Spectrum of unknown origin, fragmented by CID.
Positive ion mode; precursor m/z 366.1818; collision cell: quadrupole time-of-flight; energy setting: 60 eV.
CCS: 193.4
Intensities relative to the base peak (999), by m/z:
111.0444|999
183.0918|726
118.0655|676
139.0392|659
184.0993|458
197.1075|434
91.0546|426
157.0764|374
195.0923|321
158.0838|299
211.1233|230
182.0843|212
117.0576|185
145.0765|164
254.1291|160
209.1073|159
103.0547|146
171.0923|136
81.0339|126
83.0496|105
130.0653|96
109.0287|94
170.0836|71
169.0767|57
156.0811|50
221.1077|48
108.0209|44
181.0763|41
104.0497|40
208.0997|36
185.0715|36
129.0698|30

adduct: [M+H]+
formula: C21H23N3O3
smiles: COCc1ccc(C(=O)N2CCCCC2c2nc(-c3ccccc3)c[nH]2)o1
name: 1-[5-(methoxymethyl)furan-2-carbonyl]-2-(4-phenyl-1H-imidazol-2-yl)piperidine
